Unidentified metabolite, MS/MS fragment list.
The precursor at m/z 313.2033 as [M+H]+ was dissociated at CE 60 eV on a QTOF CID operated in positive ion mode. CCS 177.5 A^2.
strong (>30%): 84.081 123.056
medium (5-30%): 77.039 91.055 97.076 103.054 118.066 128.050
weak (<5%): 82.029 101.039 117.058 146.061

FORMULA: C18H24N4O
RDBE: 9
GROUPS: amide, tertiary amine, benzene ring, pyrrolidine, pyrazole
SMILES: Cc1cc(C(=O)Nc2cccc(CCN3CCCC3)c2)n(C)n1
